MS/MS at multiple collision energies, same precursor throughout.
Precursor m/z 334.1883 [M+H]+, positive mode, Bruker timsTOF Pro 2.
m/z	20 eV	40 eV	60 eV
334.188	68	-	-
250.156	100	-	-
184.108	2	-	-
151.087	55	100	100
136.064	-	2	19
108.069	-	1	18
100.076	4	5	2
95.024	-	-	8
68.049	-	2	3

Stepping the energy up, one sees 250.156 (C13H20N3O2+) lose its lead to 151.087 (C8H11N2O+).
Q: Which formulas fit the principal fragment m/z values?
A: 250.156 C13H20N3O2+; 151.087 C8H11N2O+; 108.069 C6H8N2+
Q: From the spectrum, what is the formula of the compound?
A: C16H23N5O3
Q: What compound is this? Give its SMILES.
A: COC1CC(c2nc(C)no2)N(C(=O)c2cc(C(C)(C)C)n[nH]2)C1
